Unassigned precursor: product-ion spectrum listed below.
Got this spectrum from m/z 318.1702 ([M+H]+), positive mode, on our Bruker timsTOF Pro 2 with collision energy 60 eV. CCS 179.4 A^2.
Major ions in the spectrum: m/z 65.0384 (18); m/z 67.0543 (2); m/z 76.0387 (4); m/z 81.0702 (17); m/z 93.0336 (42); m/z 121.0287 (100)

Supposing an [M+H]+ ion, M works out to 318.1702 - 1.0073 = 317.1629 Da.
formula_candidates=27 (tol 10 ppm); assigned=C18H23NO4; error=+0.7 ppm; rdbe=8
Which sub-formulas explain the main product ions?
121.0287 C7H5O2+, loss of C11H19NO2
93.0336 C6H5O+, loss of C12H19NO3
81.0702 C6H9+, loss of C12H15NO4
76.0387 C2H6NO2+, loss of C16H18O2
65.0384 C5H5+, loss of C13H19NO4
Pieces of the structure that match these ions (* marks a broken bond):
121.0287 *C(=O)c1ccccc1O
93.0336 *c1ccccc1O
81.0702 *CC1CCC(*)C1
76.0387 *NC(=O)CO*
Assigned: [(1-{bicyclo[2.2.1]heptan-2-yl}ethyl)carbamoyl]methyl 2-hydroxybenzoate / C18H23NO4 / CC(NC(=O)COC(=O)c1ccccc1O)C1CC2CCC1C2
